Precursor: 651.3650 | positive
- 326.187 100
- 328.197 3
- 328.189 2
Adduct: [2M+H]+
Neutral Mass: 325.1790
Formula: C19H23N3O2
Fragments: 326.187 C19H24N3O2+
Instrument: Bruker timsTOF Pro 2
Collision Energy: 60 eV
Ccs: 258.7
